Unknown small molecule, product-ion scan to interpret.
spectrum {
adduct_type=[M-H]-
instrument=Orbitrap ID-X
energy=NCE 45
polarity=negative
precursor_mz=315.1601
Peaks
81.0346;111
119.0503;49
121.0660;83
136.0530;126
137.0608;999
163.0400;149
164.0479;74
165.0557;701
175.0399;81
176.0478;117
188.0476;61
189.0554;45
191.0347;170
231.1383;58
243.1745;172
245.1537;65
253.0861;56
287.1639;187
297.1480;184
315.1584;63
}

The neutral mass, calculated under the [M-H]- assumption, is 315.1601 + 1.0073 = 316.1674 Da.
Candidates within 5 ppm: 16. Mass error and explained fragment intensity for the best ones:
C19H24O4 -0.3 ppm, 98%
C14H25ClN4O2 +2.4 ppm, 93%
C13H25N4O3P +3.0 ppm, 92%
C12H21FN6O3 +4.6 ppm, 90%
C19H24O4 accounts for m/z 243.1745 as C17H23O-, something the runner-up C14H25ClN4O2 cannot do.
Most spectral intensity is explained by C19H24O4; it sits at -0.3 ppm with RDBE 8.
Consistent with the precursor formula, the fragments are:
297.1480 C19H21O3-, loss of water (H2O)
287.1639 C18H23O3-, loss of carbon monoxide (CO)
243.1745 C17H23O-, loss of C2O3
191.0347 C10H7O4-, loss of C9H16
165.0557 C9H9O3-, loss of C10H14O
163.0400 C9H7O3-, loss of C10H16O
137.0608 C8H9O2-, loss of C11H14O2
Parts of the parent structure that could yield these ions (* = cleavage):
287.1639 *c1c(CC(=O)C=CC(C)=CC(C)CC)cc(O)c(C)c1O
191.0347 *C(=O)Cc1cc(O)c(C)c(O)c1C=O
165.0557 *Cc1cc(O)c(C)c(O)c1C=O
163.0400 *Cc1cc(O)c(C)c(O)c1C=O
Answer: 6-[(3E,5E,7S)-5,7-dimethyl-2-oxonona-3,5-dienyl]-2,4-dihydroxy-3-methylbenzaldehyde; C19H24O4; CCC(C)C=C(C)C=CC(=O)Cc1cc(O)c(C)c(O)c1C=O
Biosynthetic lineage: Polyketides; Aromatic polyketides
Known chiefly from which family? Trichocomaceae
